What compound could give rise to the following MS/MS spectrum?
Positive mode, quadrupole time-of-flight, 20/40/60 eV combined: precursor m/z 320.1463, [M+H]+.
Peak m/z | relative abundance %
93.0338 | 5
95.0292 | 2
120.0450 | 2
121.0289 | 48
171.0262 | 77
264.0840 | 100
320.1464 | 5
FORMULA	C18H19F2NO2
SMILES	CC(C)(C)c1ccccc1NC(=O)c1ccc(OC(F)F)cc1
